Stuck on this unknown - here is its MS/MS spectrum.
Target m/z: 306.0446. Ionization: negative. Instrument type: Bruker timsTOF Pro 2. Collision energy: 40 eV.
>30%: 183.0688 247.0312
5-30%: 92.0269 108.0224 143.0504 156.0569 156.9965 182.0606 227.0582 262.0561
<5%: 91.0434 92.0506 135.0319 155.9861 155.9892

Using [M-H]-, the arithmetic 306.0446 + 1.0073 gives 307.0519 Da for M.
Of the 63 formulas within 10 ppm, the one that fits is C14H13NO5S (+1.4 ppm, RDBE 9).
Fragment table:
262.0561 C13H12NO3S-, loss of carbon dioxide (CO2)
247.0312 C12H9NO3S-, loss of C2H3O2
156.9965 C6H5O3S-, loss of C8H7NO2
92.0269 C6H4O-, loss of C8H8NO4S
Bond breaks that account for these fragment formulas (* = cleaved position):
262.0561 *c1ccc(NS(=O)(=O)c2ccc(OC)cc2)cc1
247.0312 *Oc1ccc(S(=O)(=O)Nc2ccc(*)cc2)cc1
156.9965 *Oc1ccc(S(*)(=O)=O)cc1
92.0269 *Oc1ccc(*)cc1
Annotated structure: 4-(4-methoxybenzenesulfonamido)benzoic acid (C14H13NO5S), COc1ccc(S(=O)(=O)Nc2ccc(C(=O)O)cc2)cc1
Heads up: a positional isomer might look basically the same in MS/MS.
